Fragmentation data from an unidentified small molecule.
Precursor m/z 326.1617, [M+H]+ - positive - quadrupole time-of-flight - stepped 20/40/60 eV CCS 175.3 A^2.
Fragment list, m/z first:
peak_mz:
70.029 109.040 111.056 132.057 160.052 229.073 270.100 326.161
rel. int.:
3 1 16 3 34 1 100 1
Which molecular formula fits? C17H19N5O2
Proposed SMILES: COc1cc(C(=O)Nc2nc3ccccc3n2C(C)(C)C)ncn1
Substance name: N-(1-tert-butyl-1H-1,3-benzodiazol-2-yl)-6-methoxypyrimidine-4-carboxamide
